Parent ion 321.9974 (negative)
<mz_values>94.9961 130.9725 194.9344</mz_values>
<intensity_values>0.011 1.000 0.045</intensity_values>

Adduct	[M-H]-
Formula	C11H14ClNO4S2
Smiles	Cc1cc(S(=O)(=O)N2CCC(C)C2C(=O)O)sc1Cl
Instrument	Bruker timsTOF Pro 2
Collision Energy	40 eV
Ccs	230.9
